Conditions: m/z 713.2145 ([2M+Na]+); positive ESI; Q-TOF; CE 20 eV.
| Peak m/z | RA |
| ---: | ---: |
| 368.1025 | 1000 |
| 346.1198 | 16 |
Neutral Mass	345.1125
Formula	C17H16FN3O4
